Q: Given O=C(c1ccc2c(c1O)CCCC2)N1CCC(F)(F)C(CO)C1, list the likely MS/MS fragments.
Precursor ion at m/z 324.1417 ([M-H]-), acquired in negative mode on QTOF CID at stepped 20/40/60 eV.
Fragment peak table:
{"peakList": [[80.051, 20, "C5H6N-"], [92.051, 4, "C6H6N-"], [147.082, 19, "C10H11O-"], [172.077, 9, "C11H10NO-"], [173.059, 3], [185.097, 3, "C13H13O-"], [190.088, 6, "C11H12NO2-"], [191.071, 9, "C11H11O3-"], [212.108, 3, "C14H14NO-"], [236.107, 5, "C16H14NO-"], [254.119, 78], [266.119, 7, "C17H16NO2-"], [274.126, 11], [284.131, 16, "C17H18NO3-"], [304.136, 97, "C17H19FNO3-"], [324.142, 100, "C17H20F2NO3-"]]}
